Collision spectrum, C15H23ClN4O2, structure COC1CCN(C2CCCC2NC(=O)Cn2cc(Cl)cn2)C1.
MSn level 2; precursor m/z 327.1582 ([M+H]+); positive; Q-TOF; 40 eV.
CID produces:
-----
67.055 (0.36) (C5H7+)
70.066 (0.10) (C4H8N+)
84.081 (0.51) (C5H10N+)
96.082 (0.34) (C6H10N+)
102.092 (0.16) (C5H12NO+)
115.007 (1.00) (C4H4ClN2+)
160.028 (0.53) (C5H7ClN3O+)
168.139 (0.09) (C10H18NO+)
226.074 (0.31) (C10H13ClN3O+)
-----
CCS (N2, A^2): 178.2
